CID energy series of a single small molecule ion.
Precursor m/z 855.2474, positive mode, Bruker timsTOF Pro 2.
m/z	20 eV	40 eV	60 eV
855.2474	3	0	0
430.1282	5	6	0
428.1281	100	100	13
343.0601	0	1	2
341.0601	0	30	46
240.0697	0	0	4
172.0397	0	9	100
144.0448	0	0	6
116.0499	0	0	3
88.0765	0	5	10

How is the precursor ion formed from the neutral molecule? [2M+H]+
Chemical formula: C21H21N3O5S
Structure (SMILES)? O=C(NCc1ccccc1S(=O)(=O)N1CCOCC1)c1cc(O)nc2ccccc12
